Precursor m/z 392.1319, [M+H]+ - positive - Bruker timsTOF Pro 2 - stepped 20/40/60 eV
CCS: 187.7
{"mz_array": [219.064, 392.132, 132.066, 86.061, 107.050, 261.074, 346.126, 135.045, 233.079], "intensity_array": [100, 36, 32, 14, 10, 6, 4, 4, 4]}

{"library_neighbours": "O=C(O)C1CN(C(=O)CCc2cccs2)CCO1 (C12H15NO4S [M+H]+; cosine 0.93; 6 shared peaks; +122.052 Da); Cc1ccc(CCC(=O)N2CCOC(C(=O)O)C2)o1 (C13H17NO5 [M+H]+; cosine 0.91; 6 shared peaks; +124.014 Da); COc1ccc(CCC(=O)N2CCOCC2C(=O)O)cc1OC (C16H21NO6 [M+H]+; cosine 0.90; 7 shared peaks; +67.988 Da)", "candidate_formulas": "C12H26NO11P (+0.7 ppm), C17H20F3NO6 (+0.9 ppm), C11H23ClFN5O7 (-6.1 ppm), C12H27Cl2N5O3S (+8.8 ppm); 129 CHNOPSFCl formulas within 10 ppm", "formula": "C17H20F3NO6", "precursor_ion": "C17H21F3NO6+", "fragments": "346.126 C16H19F3NO4+, 261.074 C12H12F3O3+, 233.079 C11H12F3O2+, 219.064 C10H10F3O2+, 132.066 C5H10NO3+, 86.061 C4H8NO+", "neutral_losses": "CH2O2 (formic acid (or H2O + CO)) to 346.126", "name": "4-{3-[3-methoxy-4-(2,2,2-trifluoroethoxy)phenyl]propanoyl}morpholine-2-carboxylic acid", "smiles": "COc1cc(CCC(=O)N2CCOC(C(=O)O)C2)ccc1OCC(F)(F)F"}
